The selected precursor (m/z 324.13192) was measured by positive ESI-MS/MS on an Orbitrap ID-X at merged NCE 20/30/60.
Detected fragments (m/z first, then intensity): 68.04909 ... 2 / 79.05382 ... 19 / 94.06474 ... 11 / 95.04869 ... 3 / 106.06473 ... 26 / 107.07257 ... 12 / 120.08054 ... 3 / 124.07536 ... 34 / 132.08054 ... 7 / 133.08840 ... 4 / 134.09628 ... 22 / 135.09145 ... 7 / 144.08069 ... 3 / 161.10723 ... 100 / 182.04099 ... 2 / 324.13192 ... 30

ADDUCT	[M+H]+
FORMULA	C16H16F3N3O
GROUPS	tertiary amine, pyridine, trifluoromethyl
SMILES	Cc1cccc(CN2CC(Oc3ccnc(C(F)(F)F)c3)C2)n1
